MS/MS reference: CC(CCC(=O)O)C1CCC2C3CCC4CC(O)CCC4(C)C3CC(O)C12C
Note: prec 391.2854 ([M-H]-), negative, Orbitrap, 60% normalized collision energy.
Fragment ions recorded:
>30%:
327.2679, 343.2630, 345.2786, 391.2842
5-30%:
69.0341, 311.2358, 317.2842, 325.2526, 329.2839, 347.2939, 355.2632
